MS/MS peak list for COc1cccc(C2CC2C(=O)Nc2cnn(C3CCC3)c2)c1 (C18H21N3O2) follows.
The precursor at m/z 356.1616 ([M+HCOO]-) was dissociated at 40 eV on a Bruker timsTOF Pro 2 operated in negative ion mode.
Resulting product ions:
mz,intensity
108.019,4
117.071,7
132.057,15
135.057,8
136.086,3
147.080,32
158.037,22
173.061,53
282.125,100
283.122,3
310.155,84
311.149,3
Collision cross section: 206.4
